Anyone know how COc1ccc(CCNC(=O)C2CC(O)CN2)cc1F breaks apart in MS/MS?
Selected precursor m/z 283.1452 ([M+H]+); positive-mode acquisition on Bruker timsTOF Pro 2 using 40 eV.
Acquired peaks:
86.0600:1000 68.0495:399 153.0714:308 138.0479:56 97.0650:27
